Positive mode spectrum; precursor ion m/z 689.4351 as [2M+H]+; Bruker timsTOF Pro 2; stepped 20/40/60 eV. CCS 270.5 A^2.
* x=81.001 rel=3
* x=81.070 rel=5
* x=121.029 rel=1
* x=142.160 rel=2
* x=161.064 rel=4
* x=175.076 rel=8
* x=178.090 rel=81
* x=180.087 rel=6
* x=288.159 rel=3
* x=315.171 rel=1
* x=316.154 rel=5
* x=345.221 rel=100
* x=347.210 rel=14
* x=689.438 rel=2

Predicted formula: C17H32N2O3S. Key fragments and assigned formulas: 178.090 C7H16NO2S+; 161.064 C7H13O2S+; 81.070 C6H9+. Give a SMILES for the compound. CCC1CCCCC1CNC(=O)NC1CCC(S(C)(=O)=O)CC1. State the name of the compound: 3-[(2-ethylcyclohexyl)methyl]-1-[(1s,4s)-4-methanesulfonylcyclohexyl]urea.
